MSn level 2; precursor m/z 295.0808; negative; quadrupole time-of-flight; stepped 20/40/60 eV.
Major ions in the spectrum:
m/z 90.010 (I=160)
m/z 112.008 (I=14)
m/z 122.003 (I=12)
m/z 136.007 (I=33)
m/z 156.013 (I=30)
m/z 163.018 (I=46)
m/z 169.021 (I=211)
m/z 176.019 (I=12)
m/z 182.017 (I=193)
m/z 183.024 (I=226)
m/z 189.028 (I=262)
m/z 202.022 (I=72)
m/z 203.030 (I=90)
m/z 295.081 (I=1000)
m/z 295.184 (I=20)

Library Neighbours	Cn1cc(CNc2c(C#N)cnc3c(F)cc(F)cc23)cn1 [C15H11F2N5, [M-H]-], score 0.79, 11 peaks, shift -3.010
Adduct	[M-H]-
Formula	C16H10F2N4
Precursor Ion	C16H9F2N4-
Fragments	202.022 C10H2F2N3-; 189.028 C10H3F2N2-; 182.017 C10HFN3-; 169.021 C10H2FN2-; 163.018 C10HN3-; 156.013 C9HFN2-
Smiles	N#Cc1cnc2c(F)cc(F)cc2c1NCc1cccnc1
Name	6,8-difluoro-4-{[(pyridin-3-yl)methyl]amino}quinoline-3-carbonitrile
